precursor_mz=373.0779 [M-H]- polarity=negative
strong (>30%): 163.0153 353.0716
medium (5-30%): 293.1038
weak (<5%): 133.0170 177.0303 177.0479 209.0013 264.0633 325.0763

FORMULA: C17H15FN4O3S
PRECURSOR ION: C17H14FN4O3S-
NEUTRAL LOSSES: FH (hydrogen fluoride) to 353.0716
RDBE: 12
SMILES: CCn1c(SCC(=O)Nc2cc([N+](=O)[O-])ccc2F)nc2ccccc21
INSTRUMENT: Bruker timsTOF Pro 2
COLLISION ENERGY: 20 eV
CCS: 187.5
